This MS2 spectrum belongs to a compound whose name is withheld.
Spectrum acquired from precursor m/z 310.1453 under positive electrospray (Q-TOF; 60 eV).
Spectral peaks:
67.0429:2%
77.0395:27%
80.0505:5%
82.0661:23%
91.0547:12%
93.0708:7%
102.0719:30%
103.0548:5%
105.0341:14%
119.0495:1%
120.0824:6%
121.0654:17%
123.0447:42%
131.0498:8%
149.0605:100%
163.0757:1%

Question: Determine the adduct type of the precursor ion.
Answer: [M+H]+
Question: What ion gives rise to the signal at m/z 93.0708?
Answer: C4H10FO+
Question: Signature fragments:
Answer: 91.0547 = benzyl/tropylium
Question: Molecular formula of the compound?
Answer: C16H20FNO4
Question: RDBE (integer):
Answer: 7
Question: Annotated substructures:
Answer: amide, alcohol, benzene ring, pyrrolidine
Question: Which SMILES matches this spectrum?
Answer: O=C(CCc1ccc2c(c1)OCCO2)N1CC(F)CC1CO
